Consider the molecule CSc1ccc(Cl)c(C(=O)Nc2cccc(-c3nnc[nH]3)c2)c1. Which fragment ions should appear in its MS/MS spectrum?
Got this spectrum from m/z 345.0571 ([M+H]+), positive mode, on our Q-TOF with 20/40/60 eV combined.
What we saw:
strong (>30%): 345.0578 [C16H14ClN4OS+] 184.9828 [C8H6ClOS+] 121.0110 [C7H5S+]
medium (5-30%): 156.9878 [C7H6ClS+] 122.0186 [C7H6S+] 170.9669 [C7H4ClOS+] 144.0557 [C8H6N3+]
weak (<5%): 159.0668 [C8H7N4+] 187.0617 [C9H7N4O+] 142.9718 [C6H4ClS+] 141.9643 [C6H3ClS+] 113.0156 [C6H6Cl+] 77.0389 [C6H5+]
CCS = 189.3
